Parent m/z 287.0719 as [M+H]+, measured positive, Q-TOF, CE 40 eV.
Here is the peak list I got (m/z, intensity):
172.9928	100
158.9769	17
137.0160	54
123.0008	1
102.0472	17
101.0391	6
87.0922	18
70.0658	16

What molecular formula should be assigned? C13H16Cl2N2O
Canonical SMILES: NC1CCN(C(=O)CCc2cccc(Cl)c2Cl)C1
